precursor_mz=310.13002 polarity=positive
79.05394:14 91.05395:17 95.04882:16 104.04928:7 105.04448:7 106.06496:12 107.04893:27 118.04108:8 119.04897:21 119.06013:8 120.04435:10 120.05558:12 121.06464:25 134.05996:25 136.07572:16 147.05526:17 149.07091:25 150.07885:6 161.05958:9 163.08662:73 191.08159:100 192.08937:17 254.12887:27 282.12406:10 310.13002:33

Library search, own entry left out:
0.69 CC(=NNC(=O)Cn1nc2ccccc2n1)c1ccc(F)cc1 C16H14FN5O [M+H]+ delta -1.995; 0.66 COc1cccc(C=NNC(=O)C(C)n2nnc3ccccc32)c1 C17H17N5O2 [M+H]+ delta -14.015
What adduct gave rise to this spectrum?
[M+H]+
Candidate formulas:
C16H15N5O2 (+0.5 ppm), C9H20F4N3O2P (-0.6 ppm), C14H20N3O3P (-4.8 ppm), C15H19NO6 (+4.9 ppm); 16 CHNOPSFCl formulas within 5 ppm
Which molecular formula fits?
C16H15N5O2
Composition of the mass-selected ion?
C16H16N5O2+
Note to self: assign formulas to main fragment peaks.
191.08159 C10H11N2O2+, 163.08662 C9H11N2O+, 149.07091 C8H9N2O+, 134.05996 C8H8NO+, 107.04893 C7H7O+
Q: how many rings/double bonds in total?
12
Can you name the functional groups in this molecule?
amide, methoxy, benzene ring
Connectivity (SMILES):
COc1ccccc1C=NNC(=O)Cn1nc2ccccc2n1
Instrument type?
Orbitrap ID-X
Energy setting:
NCE 20/30/60 merged
